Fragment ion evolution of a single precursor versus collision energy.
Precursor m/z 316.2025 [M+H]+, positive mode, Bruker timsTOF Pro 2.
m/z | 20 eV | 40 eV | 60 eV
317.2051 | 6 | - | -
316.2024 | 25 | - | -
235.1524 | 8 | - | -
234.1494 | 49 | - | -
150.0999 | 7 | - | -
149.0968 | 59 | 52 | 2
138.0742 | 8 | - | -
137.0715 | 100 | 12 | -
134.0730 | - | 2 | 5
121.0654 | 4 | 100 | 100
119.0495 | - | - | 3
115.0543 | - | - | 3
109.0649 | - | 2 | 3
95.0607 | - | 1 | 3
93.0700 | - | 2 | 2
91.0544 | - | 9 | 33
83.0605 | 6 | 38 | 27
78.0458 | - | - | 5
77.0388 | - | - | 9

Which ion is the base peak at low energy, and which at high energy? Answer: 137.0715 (C7H9N2O+) and 121.0654 (C8H9O+), respectively.
Formula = C18H25N3O2
Smiles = COc1ccc(CC(C)N(C)C(=O)CCn2cc(C)cn2)cc1
